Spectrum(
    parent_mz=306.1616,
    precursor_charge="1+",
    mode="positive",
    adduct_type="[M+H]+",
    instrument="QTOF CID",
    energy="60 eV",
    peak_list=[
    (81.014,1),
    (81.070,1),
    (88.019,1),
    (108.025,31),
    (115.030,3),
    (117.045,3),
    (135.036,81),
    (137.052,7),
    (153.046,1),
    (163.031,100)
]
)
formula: C16H20FN3O2
smiles: O=C(NCCC1CCCCC1O)c1ccc2[nH]cnc2c1F
name: rac-4-fluoro-N-{2-[(1R,2R)-2-hydroxycyclohexyl]ethyl}-1H-1,3-benzodiazole-5-carboxamide
